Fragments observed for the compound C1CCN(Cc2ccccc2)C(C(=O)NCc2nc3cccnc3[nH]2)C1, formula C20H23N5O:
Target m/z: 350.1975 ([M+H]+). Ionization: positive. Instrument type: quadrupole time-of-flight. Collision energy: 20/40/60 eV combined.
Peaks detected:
(174.128 100) = C12H16N+
(91.055 83) = C7H7+
(350.198 46) = C20H24N5O+
(239.130 9)
(222.103 6)
(84.081 4) = C5H10N+
